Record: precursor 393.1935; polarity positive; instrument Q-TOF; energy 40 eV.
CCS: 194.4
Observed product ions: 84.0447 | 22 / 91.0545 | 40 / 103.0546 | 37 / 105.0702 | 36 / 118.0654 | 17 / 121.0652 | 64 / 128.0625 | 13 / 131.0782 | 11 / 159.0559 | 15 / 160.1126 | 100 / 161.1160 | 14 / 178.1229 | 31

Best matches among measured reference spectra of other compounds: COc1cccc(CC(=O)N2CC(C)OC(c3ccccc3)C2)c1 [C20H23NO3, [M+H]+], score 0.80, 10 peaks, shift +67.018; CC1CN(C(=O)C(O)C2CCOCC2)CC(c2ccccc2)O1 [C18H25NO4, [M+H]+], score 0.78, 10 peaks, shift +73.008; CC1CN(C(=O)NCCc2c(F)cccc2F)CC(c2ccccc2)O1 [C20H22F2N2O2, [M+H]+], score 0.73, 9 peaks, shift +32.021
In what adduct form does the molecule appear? [M+H]+
Neutral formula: C22H24N4O3
Elemental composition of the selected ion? C22H25N4O3+
Which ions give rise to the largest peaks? 160.1126 C11H14N+; 121.0652 C8H9O+; 91.0545 C7H7+
RDBE: 13
In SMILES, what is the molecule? CC1CN(C(=O)NCc2nc(Cc3ccccc3)no2)CC(c2ccccc2)O1
